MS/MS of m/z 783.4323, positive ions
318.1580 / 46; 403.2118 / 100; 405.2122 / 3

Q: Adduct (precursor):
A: [2M+Na]+
Q: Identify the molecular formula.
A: C22H28N4O2
Q: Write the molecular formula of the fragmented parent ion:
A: C44H56N8NaO4+
Q: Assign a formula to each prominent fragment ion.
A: 318.1580 C18H21N3NaO+
Q: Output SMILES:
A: CC(C)NC(=O)N1CCC(C(=O)NC(c2ccccc2)c2ccccn2)CC1
Q: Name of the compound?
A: N4-[phenyl(pyridin-2-yl)methyl]-N1-(propan-2-yl)piperidine-1,4-dicarboxamide
Q: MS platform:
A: Bruker timsTOF Pro 2
Q: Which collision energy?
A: 60 eV
Q: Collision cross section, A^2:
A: 280.7
